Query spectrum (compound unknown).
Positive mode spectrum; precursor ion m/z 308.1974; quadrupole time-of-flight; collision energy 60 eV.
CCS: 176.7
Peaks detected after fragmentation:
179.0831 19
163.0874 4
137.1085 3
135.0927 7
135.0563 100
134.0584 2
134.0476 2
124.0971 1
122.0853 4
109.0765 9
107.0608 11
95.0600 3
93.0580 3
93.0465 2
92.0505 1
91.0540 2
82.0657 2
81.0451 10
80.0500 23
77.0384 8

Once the [M+H]+ adduct is accounted for, M = 308.1974 - 1.0073 = 307.1901 Da.
14 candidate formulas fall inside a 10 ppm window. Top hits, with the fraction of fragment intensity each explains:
C9H25N9OS -0.5 ppm, 35%
C16H25N3O3 +1.7 ppm, 99%
C14H22FN7 -6.3 ppm, 90%
Flag: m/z 179.0831 has no C14H22FN7-derived formula; C16H25N3O3 gives C9H11N2O2+.
Fragment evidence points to C16H25N3O3; deviation +1.7 ppm, 6 rings plus double bonds.
How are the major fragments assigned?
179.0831 C9H11N2O2+, loss of C7H15NO
163.0874 C9H11N2O+, loss of C7H15NO2
135.0927 C8H11N2+, loss of C8H15NO3
135.0563 C7H7N2O+, loss of C9H19NO2
109.0765 C6H9N2+, loss of C10H17NO3
107.0608 C6H7N2+, loss of C10H19NO3
80.0500 C5H6N+, loss of C11H20N2O3
Likely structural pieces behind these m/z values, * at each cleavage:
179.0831 *C(=O)c1c2c(nn1*)C(C)OC(C)C2
80.0500 *NCC1CC(*)C1
We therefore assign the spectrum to CCn1nc2c(c1C(=O)NCC1CC(O)C1)CC(C)OC2C, a compound of formula C16H25N3O3.
